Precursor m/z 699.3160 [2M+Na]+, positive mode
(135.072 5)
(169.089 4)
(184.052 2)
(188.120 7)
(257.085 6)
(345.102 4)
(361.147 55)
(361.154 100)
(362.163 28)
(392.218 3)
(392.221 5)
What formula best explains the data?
C20H22N2O3
Any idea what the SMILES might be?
COC(=O)C(Cc1ccccc1)Nc1ccc2c(c1)CCN2C(C)=O
Instrument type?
Bruker timsTOF Pro 2
Which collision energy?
stepped 20/40/60 eV
CCS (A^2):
257.0
